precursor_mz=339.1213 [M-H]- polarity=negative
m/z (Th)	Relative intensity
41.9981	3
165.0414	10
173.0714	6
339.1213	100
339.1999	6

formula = C16H16N6O3
precursor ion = C16H15N6O3-
smiles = COc1cccc(-c2cc(C(=O)Nc3cnn(CC(N)=O)c3)[nH]n2)c1
instrument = Orbitrap ID-X
collision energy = 20% (normalized)
